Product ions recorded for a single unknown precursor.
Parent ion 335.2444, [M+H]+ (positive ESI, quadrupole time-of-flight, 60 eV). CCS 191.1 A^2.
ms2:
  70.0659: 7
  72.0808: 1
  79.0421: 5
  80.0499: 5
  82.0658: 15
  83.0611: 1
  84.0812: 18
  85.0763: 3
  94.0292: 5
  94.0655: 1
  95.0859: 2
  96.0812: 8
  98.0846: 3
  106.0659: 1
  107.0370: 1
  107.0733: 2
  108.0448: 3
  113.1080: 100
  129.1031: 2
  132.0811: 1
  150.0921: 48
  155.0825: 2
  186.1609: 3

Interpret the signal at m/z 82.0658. C5H8N+. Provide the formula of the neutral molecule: C18H30N4O2. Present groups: amide; tertiary amine. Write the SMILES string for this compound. CCNC(=O)CN1CCCN(C(=O)c2cc(CC(C)C)c[nH]2)CC1. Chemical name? N-ethyl-2-{4-[4-(2-methylpropyl)-1H-pyrrole-2-carbonyl]-1,4-diazepan-1-yl}acetamide.
